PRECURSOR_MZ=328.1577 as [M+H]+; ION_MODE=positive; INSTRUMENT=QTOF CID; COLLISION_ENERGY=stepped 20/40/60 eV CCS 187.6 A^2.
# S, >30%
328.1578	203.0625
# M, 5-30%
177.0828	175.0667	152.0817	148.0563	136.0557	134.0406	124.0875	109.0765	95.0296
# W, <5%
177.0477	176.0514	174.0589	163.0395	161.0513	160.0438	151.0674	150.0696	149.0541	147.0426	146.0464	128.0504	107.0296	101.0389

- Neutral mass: 327.1495
- Identify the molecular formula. C17H18FN5O
- Determine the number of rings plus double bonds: 11
- Report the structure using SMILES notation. Cc1nn(C)c(C)c1NC(=O)c1cnn(-c2ccc(F)cc2)c1C
